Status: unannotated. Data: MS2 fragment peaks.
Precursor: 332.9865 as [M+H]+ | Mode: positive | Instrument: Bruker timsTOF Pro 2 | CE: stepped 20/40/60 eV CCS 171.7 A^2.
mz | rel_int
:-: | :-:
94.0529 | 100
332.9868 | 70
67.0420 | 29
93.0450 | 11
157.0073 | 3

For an [M+H]+ ion, the uncharged species has mass 332.9865 - 1.0073 = 331.9792 Da.
Taking C12H10Cl2N2O3S from the 104 candidates at 10 ppm (+0.9 ppm error, RDBE 8).
Fragment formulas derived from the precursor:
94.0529 C5H6N2+, loss of C7H5Cl2O3S
93.0450 C5H5N2+, loss of C7H6Cl2O3S
Substructure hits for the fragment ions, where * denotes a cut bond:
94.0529 *Nc1cccnc1
93.0450 *Nc1cccnc1
In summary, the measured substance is COc1c(S(=O)(=O)Nc2cccnc2)ccc(Cl)c1Cl, of composition C12H10Cl2N2O3S.
